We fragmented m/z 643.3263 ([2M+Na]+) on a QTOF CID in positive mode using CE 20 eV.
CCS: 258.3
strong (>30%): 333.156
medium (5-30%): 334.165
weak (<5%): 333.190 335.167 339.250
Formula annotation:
C19H22N2O2
The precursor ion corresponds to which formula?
C38H44N4NaO4+
Count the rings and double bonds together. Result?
10
